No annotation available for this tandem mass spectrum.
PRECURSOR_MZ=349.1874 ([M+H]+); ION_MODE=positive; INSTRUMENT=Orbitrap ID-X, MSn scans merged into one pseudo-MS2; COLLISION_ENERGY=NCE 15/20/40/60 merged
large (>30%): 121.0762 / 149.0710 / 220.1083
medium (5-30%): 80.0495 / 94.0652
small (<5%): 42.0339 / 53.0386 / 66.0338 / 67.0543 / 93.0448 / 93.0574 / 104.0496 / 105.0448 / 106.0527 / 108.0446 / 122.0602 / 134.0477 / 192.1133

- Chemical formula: C17H24N4O4
- Output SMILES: CN(CC(=O)N1CCCC(C(=O)O)C1)C(=O)C1CC1c1cnn(C)c1
